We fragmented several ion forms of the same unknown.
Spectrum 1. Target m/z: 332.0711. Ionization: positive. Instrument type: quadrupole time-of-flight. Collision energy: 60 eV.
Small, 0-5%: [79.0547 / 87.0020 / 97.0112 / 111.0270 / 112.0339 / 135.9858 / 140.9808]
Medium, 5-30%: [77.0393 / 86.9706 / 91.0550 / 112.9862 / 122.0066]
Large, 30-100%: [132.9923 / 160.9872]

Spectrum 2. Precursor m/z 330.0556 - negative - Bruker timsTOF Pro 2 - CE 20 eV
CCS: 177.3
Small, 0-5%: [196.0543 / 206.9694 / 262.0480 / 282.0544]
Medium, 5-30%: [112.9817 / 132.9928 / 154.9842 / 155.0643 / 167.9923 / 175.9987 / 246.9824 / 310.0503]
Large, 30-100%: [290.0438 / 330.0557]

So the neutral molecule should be 331.0638 from 332.0711 as [M+H]+; 331.0629 from 330.0556 as [M-H]-.
1. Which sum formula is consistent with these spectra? C13H15F2N3OS2
2. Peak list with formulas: from the [M+H]+ precursor, 160.9872 C6H3F2OS+; 140.9808 C6H2FOS+; 132.9923 C5H3F2S+; 97.0112 C5H5S+
3. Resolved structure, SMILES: CC(C)(C)c1nnc(CNC(=O)c2ccsc2C(F)F)s1
